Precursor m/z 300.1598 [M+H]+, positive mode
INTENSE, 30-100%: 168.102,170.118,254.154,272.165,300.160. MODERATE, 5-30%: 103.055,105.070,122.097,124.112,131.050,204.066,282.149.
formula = C18H21NO3
neutral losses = CO (carbon monoxide) to 272.165; CH2O2 (formic acid (or H2O + CO)) to 254.154
name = 1-{bicyclo[4.2.0]octa-1,3,5-triene-7-carbonyl}-octahydro-1H-indole-2-carboxylic acid
smiles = C12CCCCC1N(C(=O)C1Cc3ccccc31)C(C(=O)O)C2
instrument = Bruker timsTOF Pro 2
collision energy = 20 eV
ccs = 169.9
